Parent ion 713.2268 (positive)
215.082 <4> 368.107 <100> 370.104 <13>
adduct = [2M+Na]+
neutral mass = 345.1181
formula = C14H23N3O3S2
smiles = Cc1ccc(CNC(=O)N2CCC(N(C)S(C)(=O)=O)CC2)s1
instrument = Bruker timsTOF Pro 2
collision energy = stepped 20/40/60 eV
ccs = 242.6
